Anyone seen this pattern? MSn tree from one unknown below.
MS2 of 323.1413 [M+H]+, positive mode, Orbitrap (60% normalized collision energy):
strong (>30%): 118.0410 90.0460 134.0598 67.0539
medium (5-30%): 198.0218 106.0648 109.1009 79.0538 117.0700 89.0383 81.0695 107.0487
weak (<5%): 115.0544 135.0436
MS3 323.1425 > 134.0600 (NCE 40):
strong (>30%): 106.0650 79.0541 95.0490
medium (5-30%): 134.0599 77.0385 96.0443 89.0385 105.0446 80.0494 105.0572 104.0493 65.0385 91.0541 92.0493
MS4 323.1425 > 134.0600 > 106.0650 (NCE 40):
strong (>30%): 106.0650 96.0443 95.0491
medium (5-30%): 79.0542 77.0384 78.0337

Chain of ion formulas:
C16H23N2O3S+ -(C8H15NO2S)-> C8H8NO+ -(CO)-> C7H8N+
Molecular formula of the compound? C16H22N2O3S. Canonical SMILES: NS(=O)(=O)Cc1cccc(C(=O)NC2CC23CCCCC3)c1.
